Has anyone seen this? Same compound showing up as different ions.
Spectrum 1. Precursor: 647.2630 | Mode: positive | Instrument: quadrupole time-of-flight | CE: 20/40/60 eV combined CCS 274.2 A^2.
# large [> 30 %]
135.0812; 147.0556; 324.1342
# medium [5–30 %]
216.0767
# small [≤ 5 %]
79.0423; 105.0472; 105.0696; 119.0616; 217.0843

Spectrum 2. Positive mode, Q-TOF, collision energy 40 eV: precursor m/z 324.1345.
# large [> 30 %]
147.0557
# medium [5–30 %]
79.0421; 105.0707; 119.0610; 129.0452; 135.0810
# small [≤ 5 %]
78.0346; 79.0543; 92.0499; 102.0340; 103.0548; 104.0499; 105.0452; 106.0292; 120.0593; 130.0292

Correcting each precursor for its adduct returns 323.1279 from 647.2630 as [2M+H]+, 323.1272 from 324.1345 as [M+H]+.
Formula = C18H17N3O3
Fragments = from the [M+H]+ precursor, 147.0557 C8H7N2O+, 135.0810 C9H11O+, 129.0452 C8H5N2+, 105.0707 C8H9+, 79.0421 C5H5N+
Smiles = c1ncccc1-c1cc(C(=O)NC(C)c2ccccc2OC)no1
